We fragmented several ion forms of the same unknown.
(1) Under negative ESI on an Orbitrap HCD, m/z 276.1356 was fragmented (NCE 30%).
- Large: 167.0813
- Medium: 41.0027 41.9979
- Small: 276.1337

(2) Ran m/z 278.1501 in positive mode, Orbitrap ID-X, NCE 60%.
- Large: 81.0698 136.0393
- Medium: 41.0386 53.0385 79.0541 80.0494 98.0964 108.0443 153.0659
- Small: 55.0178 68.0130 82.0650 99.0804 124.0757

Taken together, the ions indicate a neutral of 277.1429 from 276.1356 as [M-H]-; 277.1428 from 278.1501 as [M+H]+.
- Molecular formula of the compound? C14H19N3O3
- Fragment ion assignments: from the [M+H]+ precursor, 136.0393 C7H6NO2+; 108.0443 C6H6NO+; 81.0698 C6H9+; 79.0541 C6H7+; 41.0386 C3H5+
- Structure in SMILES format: NC(=O)C1(NC(=O)c2cc(C3CC3)no2)CCCCC1
